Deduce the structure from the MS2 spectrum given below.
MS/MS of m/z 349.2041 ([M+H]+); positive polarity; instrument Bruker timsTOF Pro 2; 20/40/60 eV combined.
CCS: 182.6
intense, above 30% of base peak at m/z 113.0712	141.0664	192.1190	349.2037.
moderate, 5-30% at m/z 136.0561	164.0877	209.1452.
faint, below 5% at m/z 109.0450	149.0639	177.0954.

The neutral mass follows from [M+H]+ as 349.2041 - 1.0073 = 348.1968 Da.
Exam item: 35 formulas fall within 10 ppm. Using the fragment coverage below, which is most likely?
C18H25FN4O2 +1.9 ppm, 100%
C13H28N6O3S +7.1 ppm, 96%
C16H33N2O2PS -9.2 ppm, 96%
Discriminating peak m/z 109.0450: C18H25FN4O2 explains as C7H6F+; C13H28N6O3S has no candidate.
Selected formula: C18H25FN4O2 (error +1.9 ppm, RDBE 8).
Fragments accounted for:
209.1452 C12H18FN2+, loss of C6H8N2O2
192.1190 C12H15FN+, loss of C6H11N3O2
177.0954 C11H12FN+, loss of C7H14N3O2
164.0877 C10H11FN+, loss of C8H15N3O2
141.0664 C6H9N2O2+, loss of C12H17FN2
136.0561 C8H7FN+, loss of C10H19N3O2
113.0712 C5H9N2O+, loss of C13H17FN2O
Fragment-to-structure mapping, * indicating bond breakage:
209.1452 *NC1CCCN(c2ccc(F)cc2C)C1
192.1190 *C1CCCN(c2ccc(F)cc2C)C1
177.0954 *c1cc(F)ccc1N1CCCC(*)C1
141.0664 *C(=O)CN1CCCNC1=O
Best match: Cc1cc(F)ccc1N1CCCC(NC(=O)CN2CCCNC2=O)C1 [C18H25FN4O2]
